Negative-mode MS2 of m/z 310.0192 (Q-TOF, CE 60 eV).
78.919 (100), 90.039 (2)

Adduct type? [M-H]-
Neutral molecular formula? C12H14BrN3O2
What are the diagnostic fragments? 78.919 = bromide
Count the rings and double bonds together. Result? 7
Molecular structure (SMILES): c1(NCc2nnc(CC)o2)cc(Br)ccc1CO
